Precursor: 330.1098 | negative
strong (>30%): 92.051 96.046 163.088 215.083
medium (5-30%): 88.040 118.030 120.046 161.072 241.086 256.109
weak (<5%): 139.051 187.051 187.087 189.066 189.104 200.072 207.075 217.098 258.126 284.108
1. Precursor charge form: [M-H]-
2. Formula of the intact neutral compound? C16H17N3O5
3. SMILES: CCc1ocnc1C(=O)Nc1ccc(C(=O)NC(C)C(=O)O)cc1
4. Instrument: Bruker timsTOF Pro 2
5. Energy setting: 40 eV
6. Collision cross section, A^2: 194.9
